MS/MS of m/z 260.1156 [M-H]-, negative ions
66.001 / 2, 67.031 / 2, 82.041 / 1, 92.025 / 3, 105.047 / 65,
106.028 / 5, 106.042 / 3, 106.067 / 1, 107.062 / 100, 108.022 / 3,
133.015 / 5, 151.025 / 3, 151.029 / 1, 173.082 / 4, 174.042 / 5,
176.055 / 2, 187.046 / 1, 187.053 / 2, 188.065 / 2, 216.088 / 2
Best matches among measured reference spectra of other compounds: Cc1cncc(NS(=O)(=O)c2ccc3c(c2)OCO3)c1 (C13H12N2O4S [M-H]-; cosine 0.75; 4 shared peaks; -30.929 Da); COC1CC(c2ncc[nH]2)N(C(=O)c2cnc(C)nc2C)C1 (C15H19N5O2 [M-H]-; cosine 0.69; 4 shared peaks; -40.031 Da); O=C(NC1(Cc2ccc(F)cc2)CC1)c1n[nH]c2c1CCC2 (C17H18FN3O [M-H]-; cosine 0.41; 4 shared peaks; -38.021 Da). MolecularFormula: C12H15N5O2. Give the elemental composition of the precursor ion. C12H14N5O2-. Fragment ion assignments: 174.042 C7H4N5O-; 133.015 C5HN4O-. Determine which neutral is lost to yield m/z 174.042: C5H10O. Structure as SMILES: O=c1nc(N2CCOC3CCCC32)[nH]c2[nH]ncc12. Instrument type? Bruker timsTOF Pro 2. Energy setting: 60 eV. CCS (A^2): 163.3.
